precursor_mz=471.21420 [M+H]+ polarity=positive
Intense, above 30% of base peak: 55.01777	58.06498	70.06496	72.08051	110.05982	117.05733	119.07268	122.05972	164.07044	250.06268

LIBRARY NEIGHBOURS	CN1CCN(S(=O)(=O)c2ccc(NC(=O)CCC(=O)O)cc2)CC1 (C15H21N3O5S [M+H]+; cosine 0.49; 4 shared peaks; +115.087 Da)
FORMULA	C26H26N6O3
FRAGMENTS	110.05982 C6H8NO+; 70.06496 C4H8N+; 58.06498 C3H8N+
SMILES	C=CC(=O)Nc1cccc(Oc2nc(Nc3ccc(N4CCN(C)CC4)cc3)nc3ccoc23)c1
NAME	Poseltinib
INSTRUMENT	Orbitrap ID-X
COLLISION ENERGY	60% (normalized)
